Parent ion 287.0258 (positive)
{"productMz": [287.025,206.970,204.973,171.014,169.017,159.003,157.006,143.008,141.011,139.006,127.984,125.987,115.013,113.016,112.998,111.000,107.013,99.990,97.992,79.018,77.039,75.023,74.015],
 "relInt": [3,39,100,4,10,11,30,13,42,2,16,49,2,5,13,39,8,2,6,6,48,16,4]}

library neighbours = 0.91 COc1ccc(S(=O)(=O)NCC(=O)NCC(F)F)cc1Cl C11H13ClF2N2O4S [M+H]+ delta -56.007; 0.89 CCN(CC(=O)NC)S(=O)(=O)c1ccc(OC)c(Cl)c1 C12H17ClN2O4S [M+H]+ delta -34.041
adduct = [M+H]+
formula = C11H11ClN2O3S
precursor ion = C11H12ClN2O3S+
diagnostic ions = 77.039 = phenyl
smiles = COc1cc(S(=O)(=O)n2ccc(C)n2)ccc1Cl
instrument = Bruker timsTOF Pro 2
collision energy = 20/40/60 eV combined
ccs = 159.8
